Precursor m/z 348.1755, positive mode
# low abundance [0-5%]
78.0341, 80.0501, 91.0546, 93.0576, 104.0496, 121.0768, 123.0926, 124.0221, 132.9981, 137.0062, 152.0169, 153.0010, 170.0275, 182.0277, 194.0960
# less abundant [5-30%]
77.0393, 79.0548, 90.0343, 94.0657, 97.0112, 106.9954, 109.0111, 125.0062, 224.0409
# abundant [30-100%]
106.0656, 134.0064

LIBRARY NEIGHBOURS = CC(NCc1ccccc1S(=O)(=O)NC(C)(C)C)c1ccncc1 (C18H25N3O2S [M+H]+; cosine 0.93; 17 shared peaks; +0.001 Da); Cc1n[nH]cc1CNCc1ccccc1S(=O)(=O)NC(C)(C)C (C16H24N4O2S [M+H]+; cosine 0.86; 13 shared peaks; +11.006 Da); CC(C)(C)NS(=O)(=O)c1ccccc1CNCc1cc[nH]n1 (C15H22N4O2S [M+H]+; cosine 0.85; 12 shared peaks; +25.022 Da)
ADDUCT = [M+H]+
FORMULA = C18H25N3O2S
PRECURSOR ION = C18H26N3O2S+
FRAGMENTS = 134.0064 C7H4NS+; 125.0062 C6H5OS+; 109.0111 C6H5S+; 106.0656 C7H8N+; 94.0657 C6H8N+; 90.0343 C6H4N+; 79.0548 C6H7+; 77.0393 C6H5+
GROUPS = secondary amine, sulfonamide, benzene ring, pyridine
SMILES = Cc1cccnc1CNCc1ccccc1S(=O)(=O)NC(C)(C)C
INSTRUMENT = Bruker timsTOF Pro 2
COLLISION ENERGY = 60 eV
